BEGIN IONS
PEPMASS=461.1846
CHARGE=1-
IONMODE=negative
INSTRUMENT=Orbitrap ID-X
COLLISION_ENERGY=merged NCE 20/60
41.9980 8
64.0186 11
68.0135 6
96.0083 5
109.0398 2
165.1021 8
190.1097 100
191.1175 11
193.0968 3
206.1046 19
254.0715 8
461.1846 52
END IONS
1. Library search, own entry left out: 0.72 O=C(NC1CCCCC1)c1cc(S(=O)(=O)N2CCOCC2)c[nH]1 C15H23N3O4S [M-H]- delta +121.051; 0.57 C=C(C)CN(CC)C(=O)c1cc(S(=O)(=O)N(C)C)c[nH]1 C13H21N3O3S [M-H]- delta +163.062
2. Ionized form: [M-H]-
3. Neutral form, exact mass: 462.1937
4. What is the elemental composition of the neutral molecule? C22H30N4O5S
5. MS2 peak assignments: 64.0186 C4H2N-, 41.9980 CNO-
6. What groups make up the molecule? amide; sulfonamide; piperidine; furan
7. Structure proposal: c1(C(=O)N2CCCCCC2)cc(S(=O)(=O)N2CCCC(C(=O)NCc3ccco3)C2)c[nH]1
8. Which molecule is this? 1-{[5-(AZEPANE-1-CARBONYL)-1H-PYRROL-3-YL]SULFONYL}-N-[(FURAN-2-YL)METHYL]PIPERIDINE-3-CARBOXAMIDE
